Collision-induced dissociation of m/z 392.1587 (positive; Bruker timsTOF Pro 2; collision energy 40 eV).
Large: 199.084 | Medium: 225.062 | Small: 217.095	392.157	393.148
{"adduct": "[M+Na]+", "candidate_formulas": "C20H29ClFNS (+0.4 ppm), C20H23N3O4 (+1.7 ppm), C8H20F5N9O2 (+9.4 ppm); 68 CHNOPSFCl formulas within 10 ppm", "formula": "C20H23N3O4", "precursor_ion": "C20H23N3NaO4+", "smiles": "CCc1[nH]c(C(=O)Nc2ccccc2N2CCCC2=O)c(C)c1C(=O)OC", "name": "methyl 2-ethyl-4-methyl-5-{[2-(2-oxopyrrolidin-1-yl)phenyl]carbamoyl}-1H-pyrrole-3-carboxylate"}
